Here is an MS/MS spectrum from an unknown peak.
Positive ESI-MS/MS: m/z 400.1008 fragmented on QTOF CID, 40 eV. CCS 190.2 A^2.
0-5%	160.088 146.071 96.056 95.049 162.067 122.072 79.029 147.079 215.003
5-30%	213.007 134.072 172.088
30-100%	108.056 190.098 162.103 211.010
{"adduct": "[M+H]+", "fragments": "211.010 C9H8ClN2S+, 190.098 C10H12N3O+, 162.103 C9H12N3+, 134.072 C7H8N3+, 108.056 C5H6N3+", "formula": "C19H18ClN5OS", "smiles": "O=C(Nc1nc(-c2ccccc2Cl)cs1)C1CCN(c2cnccn2)CC1"}
